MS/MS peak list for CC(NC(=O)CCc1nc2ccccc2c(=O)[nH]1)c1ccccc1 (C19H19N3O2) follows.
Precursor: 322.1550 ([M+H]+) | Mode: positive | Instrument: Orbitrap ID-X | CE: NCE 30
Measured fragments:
Intense (over 30%)	105.0699 [C8H9+] 201.0662 [C11H9N2O2+]
Faint (up to 5%)	173.0713 [C10H9N2O+]
